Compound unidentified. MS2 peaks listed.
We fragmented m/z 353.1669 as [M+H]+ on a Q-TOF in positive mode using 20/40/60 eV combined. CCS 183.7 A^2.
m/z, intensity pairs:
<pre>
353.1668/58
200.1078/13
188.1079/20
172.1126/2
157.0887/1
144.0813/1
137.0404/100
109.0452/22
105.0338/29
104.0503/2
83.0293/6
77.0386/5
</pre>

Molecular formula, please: C21H21FN2O2
Anyone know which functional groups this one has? amide, benzene ring, aryl fluoride
What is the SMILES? c1cccc(-c2nc(C(C)(C)CNC(=O)c3ccc(C)cc3F)co2)c1
